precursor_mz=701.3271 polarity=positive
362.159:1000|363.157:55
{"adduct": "[2M+Na]+", "formula": "C18H21N5O2", "instrument": "Bruker timsTOF Pro 2", "collision_energy": "20/40/60 eV combined", "ccs": "268.0"}
